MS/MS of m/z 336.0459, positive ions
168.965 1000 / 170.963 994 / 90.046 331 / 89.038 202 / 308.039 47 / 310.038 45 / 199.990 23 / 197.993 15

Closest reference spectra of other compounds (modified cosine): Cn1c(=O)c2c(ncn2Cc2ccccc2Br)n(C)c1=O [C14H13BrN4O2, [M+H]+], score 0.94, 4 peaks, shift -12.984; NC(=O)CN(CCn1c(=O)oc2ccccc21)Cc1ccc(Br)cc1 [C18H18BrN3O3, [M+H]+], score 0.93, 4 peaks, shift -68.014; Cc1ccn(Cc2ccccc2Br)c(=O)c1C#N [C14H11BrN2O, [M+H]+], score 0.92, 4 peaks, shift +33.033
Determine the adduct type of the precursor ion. [M+H]+
Chemical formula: C13H14BrN5O
Determine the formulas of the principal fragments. 168.965 C7H6Br+, 90.046 C7H6+, 89.038 C7H5+
Which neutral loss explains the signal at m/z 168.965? C6H9N5O
Which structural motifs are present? amide, benzene ring, aryl bromide
Candidate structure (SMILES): O=C(Cn1cnnn1)N(Cc1ccccc1Br)C1CC1
Instrument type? Bruker timsTOF Pro 2
Which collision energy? stepped 20/40/60 eV
CCS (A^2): 168.0
